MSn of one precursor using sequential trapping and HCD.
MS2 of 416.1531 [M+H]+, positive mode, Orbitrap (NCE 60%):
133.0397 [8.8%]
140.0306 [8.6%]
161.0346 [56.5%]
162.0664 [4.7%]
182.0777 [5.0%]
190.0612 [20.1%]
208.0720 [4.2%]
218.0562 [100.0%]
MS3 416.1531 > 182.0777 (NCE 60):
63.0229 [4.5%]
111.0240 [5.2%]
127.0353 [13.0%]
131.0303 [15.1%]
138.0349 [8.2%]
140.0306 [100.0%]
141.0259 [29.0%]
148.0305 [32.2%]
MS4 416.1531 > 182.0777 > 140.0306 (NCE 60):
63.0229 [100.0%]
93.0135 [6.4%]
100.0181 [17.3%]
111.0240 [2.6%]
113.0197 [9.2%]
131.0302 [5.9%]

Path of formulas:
C20H20F2N5O3+ -(C10H10N4O3)-> C10H10F2N+ -(C3H6)-> C7H4F2N+
Formula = C20H19F2N5O3
Smiles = Cn1c(=O)c2cc(C(=O)NC3CCN(c4ccc(F)cc4F)C3)cnc2n(C)c1=O
